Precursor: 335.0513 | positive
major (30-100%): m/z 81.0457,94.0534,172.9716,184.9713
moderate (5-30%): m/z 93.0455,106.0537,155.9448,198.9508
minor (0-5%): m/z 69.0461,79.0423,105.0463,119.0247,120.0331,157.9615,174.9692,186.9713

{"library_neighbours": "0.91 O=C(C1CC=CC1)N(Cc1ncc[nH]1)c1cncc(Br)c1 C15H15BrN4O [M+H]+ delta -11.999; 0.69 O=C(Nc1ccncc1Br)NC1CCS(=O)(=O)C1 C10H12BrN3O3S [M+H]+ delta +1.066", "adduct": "[M+H]+", "formula": "C14H15BrN4O", "fragments": "184.9713 C6H6BrN2+; 172.9716 C5H6BrN2+; 81.0457 C4H5N2+", "groups": "amide; pyridine; imidazole; aryl bromide", "smiles": "O=C(CC1CC1)N(Cc1ncc[nH]1)c1cncc(Br)c1", "instrument": "Bruker timsTOF Pro 2", "collision_energy": "60 eV", "ccs": "173.6"}
